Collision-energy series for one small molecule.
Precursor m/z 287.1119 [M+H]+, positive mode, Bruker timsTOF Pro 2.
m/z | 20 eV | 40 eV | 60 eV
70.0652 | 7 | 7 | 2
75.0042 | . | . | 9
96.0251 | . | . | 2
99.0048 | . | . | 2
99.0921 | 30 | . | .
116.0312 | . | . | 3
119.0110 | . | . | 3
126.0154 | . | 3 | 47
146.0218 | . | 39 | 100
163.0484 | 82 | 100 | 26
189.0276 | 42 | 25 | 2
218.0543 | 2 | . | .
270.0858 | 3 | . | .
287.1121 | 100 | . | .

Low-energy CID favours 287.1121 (C12H14F3N4O+), whereas high-energy CID favours 146.0218 (C6H3F3N+).
Give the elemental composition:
C12H13F3N4O
Structure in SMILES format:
c1cnc(NC(=O)NCC(C)(C)C#N)cc1C(F)(F)F
Compound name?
3-(2-cyano-2,2-dimethylethyl)-1-[4-(trifluoromethyl)pyridin-2-yl]urea
